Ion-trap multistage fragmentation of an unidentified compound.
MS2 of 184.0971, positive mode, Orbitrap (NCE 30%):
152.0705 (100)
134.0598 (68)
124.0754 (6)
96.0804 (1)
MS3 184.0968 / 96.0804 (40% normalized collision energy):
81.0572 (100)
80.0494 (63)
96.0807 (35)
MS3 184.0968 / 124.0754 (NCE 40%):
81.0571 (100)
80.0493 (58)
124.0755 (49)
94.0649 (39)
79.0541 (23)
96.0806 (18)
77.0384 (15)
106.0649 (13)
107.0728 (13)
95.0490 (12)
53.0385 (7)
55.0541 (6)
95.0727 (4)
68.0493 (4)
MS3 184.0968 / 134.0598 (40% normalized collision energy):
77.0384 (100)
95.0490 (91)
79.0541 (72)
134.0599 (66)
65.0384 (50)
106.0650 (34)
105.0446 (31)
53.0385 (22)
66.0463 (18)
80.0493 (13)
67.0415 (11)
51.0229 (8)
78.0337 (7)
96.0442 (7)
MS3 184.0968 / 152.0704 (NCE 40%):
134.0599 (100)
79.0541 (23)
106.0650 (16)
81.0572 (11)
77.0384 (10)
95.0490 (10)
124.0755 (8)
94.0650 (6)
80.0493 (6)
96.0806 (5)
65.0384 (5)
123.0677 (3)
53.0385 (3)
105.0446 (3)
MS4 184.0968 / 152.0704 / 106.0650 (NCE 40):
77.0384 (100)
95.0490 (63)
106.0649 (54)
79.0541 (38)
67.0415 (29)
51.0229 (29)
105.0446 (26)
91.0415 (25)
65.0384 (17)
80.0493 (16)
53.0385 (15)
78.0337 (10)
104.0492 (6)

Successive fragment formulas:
C9H14NO3+, minus C3H4O3 gives C6H10N+
C9H14NO3+, minus C2H4O2 gives C7H10NO+
C9H14NO3+, minus CH6O2 gives C8H8NO+
C9H14NO3+, minus CH4O gives C8H10NO2+, minus CH2O2 gives C7H8N+
- What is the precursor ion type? [M+H]+
- Based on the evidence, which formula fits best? C9H13NO3
- To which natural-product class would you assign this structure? Alkaloids; Nicotinic acid alkaloids; Pyridine alkaloids
- Annotated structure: COCc1c(CO)cnc(C)c1O
- Name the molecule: Ginkgotoxin
